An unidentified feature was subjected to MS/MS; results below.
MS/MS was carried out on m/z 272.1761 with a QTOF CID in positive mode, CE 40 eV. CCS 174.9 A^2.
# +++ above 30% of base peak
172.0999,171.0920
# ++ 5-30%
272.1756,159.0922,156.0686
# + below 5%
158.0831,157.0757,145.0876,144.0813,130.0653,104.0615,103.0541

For [M+H]+ the neutral molecule weighs 272.1761 - 1.0073 = 271.1688.
Filtering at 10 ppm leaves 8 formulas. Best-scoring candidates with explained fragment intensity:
C16H21N3O +1.3 ppm, 99%
C13H22FN3O2 -2.9 ppm, 2%
C11H21F4N3 +6.1 ppm, 2%
C9H18FN9 +7.0 ppm, 98%
Fragment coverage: C16H21N3O equals C9H18FN9. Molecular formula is C16H21N3O (+1.3 ppm, RDBE 8).
Given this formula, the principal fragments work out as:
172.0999 C11H12N2+, loss of C5H10NO
171.0920 C11H11N2+, loss of C5H11NO
159.0922 C10H11N2+, loss of C6H11NO
157.0757 C10H9N2+, loss of C6H13NO
156.0686 C10H8N2+, loss of C6H14NO
144.0813 C10H10N+, loss of C6H12N2O
130.0653 C9H8N+, loss of C7H14N2O
104.0615 C8H8+, loss of C8H14N3O
Cleavage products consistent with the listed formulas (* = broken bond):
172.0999 *Cc1ccc(-n2ccnc2)cc1C
171.0920 *Cc1ccc(-n2ccnc2)cc1C
159.0922 *c1ccc(-n2ccnc2)cc1C
157.0757 *c1ccc(-n2ccnc2)cc1C
Answer: C16H21N3O, Cc1cc(-n2ccnc2)ccc1CN1CCOC(C)C1
